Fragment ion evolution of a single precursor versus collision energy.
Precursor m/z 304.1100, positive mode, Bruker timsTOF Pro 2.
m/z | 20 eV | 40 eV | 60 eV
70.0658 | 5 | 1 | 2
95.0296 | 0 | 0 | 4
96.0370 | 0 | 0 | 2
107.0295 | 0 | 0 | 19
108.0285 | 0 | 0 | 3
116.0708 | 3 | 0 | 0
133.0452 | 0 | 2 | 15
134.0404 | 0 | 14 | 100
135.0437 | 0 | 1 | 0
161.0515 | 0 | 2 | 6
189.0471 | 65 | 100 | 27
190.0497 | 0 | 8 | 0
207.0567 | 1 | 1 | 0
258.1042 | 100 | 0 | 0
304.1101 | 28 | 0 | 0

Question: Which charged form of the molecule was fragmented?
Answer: [M+H]+
Question: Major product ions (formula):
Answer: 258.1042 C14H13FN3O+, 189.0471 C10H6FN2O+
Question: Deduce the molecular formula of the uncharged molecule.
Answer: C15H14FN3O3
Question: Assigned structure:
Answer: O=C(O)C1CCCN1C(=O)c1cc(-c2ccc(F)cc2)[nH]n1
